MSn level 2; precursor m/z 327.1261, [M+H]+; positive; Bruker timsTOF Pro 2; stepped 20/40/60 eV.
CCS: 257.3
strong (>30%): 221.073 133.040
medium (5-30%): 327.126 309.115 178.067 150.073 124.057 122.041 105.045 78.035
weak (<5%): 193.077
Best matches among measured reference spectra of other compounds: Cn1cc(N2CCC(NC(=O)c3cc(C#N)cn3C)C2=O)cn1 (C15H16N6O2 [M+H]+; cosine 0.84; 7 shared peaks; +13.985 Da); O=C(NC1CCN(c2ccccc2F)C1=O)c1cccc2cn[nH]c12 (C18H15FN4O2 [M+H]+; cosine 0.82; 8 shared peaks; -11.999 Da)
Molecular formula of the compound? C17H15FN4O2
Report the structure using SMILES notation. Cn1cc(C#N)cc1C(=O)NC1CCN(c2ccccc2F)C1=O
Compound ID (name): 4-cyano-N-[1-(2-fluorophenyl)-2-oxopyrrolidin-3-yl]-1-methyl-1H-pyrrole-2-carboxamide
